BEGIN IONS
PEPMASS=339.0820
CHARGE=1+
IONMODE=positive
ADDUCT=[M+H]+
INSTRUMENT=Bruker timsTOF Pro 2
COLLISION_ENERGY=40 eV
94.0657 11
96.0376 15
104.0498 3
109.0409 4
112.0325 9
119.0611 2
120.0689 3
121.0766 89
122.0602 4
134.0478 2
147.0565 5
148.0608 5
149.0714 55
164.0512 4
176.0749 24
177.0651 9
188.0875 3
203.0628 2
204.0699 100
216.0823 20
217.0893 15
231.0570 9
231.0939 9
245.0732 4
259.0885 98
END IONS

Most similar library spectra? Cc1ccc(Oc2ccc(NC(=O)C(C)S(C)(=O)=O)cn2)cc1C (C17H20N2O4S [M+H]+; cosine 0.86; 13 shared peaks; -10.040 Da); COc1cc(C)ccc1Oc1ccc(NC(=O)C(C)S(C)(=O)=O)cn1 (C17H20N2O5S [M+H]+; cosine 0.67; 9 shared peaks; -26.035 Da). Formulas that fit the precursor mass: C12H16F2N2O5S (-0.2 ppm), C15H15FN2O4S (+3.2 ppm), C18H12ClFN4 (+3.8 ppm); 112 CHNOPSFCl formulas within 10 ppm. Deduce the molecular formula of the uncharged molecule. C15H15FN2O4S. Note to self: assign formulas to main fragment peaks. 259.0885 C14H12FN2O2+, 149.0714 C8H9N2O+, 121.0766 C7H9N2+. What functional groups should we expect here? amide, sulfone, benzene ring, pyridine, aryl fluoride. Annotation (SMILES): O(c1ccc(F)cc1)c1ccc(NC(=O)C(C)S(C)(=O)=O)cn1.
